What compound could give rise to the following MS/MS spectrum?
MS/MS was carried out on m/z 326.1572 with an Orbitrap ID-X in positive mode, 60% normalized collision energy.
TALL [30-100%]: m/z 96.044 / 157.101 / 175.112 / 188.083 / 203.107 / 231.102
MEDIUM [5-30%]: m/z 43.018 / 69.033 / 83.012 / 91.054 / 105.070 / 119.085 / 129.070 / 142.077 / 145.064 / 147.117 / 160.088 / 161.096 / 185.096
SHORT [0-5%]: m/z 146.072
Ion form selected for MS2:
[M+Na]+
Which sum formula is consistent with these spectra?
C14H25NO6
SMILES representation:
COC(=O)CCC(NC(=O)OC(C)C)C(=O)OC(C)(C)C
